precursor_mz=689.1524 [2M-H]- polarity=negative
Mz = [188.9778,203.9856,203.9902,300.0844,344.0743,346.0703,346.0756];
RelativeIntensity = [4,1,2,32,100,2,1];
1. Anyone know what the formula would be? C15H20ClNO4S
2. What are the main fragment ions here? 188.9778 C7H6ClO2S-
3. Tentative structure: Cc1ccc(Cl)cc1S(=O)(=O)N1CCCC(CCC(=O)O)C1
4. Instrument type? Bruker timsTOF Pro 2
5. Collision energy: 20/40/60 eV combined
6. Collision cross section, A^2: 242.3
